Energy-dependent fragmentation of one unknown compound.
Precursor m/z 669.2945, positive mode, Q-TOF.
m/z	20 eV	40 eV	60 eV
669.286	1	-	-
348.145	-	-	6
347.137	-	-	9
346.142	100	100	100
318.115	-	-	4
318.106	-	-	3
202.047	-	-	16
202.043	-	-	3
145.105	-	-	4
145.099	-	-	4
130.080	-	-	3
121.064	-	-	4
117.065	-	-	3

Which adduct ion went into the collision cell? [2M+Na]+. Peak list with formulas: 346.142 C20H21NNaO3+; 202.047 C9H9NNaO3+. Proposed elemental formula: C20H21NO3. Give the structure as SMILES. Cc1ccccc1C1(NC(=O)c2cccc(CC(=O)O)c2)CCC1.
